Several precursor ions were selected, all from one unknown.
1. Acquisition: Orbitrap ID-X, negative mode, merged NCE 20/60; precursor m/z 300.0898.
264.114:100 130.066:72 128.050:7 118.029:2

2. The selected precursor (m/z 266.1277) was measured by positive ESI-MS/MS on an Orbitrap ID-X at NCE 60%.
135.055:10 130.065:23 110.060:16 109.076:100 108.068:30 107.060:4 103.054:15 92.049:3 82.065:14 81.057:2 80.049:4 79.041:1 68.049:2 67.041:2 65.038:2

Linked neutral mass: 265.1204 from 300.0898 as [M+Cl]-; 265.1204 from 266.1277 as [M+H]+
formula: C16H15N3O
fragments: from the [M+H]+ precursor, 135.055 C7H7N2O+, 130.065 C9H8N+, 109.076 C6H9N2+, 108.068 C6H8N2+, 103.054 C8H7+
smiles: Cc1ccncc1NC(=O)C(C)c1cccc(C#N)c1
